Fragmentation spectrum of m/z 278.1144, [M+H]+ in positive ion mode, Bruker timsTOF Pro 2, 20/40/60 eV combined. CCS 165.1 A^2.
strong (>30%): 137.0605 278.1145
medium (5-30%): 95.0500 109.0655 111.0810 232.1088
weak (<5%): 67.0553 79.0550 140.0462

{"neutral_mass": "277.1063", "precursor_ion": "C13H16N3O4+", "formula": "C13H15N3O4", "groups": "carboxylic acid; amide; furan; pyrazole", "smiles": "Cc1oc(C)c(C(=O)Nc2cnn(CC(=O)O)c2)c1C"}
